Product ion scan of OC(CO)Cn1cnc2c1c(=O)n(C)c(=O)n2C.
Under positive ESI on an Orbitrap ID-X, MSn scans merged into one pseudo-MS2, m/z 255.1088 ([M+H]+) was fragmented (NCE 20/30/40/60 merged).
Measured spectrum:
**high** 124.0504 181.0719 [C7H9N4O2+]
**mid** 42.0338 69.0446 96.0555 255.1085 [C10H15N4O4+]
**low** 142.0610
